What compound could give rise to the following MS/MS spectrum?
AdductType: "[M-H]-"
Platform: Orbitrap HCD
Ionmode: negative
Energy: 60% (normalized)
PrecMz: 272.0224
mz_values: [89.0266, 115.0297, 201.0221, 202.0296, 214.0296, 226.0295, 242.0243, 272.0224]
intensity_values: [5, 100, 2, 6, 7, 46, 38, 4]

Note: [M-H]- assumed; M = 272.0224 + 1.0073 = 273.0297 Da.
Taking C13H8ClN3O2 from the 17 candidates at 5 ppm (-3.0 ppm error, RDBE 11).
Diagnostic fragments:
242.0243 C13H7ClN2O-, loss of nitric oxide (NO)
226.0295 C13H7ClN2-, loss of a nitro radical (NO2)
115.0297 C7H3N2-, loss of C6H4ClNO2
Putative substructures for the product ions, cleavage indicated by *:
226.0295 *c1ccc2nc(-c3ccc(Cl)cc3)[nH]c2c1
115.0297 *c1ccc2nc(*)[nH]c2c1
What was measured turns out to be O=[N+]([O-])c1ccc2nc(-c3ccc(Cl)cc3)[nH]c2c1, i.e. C13H8ClN3O2.
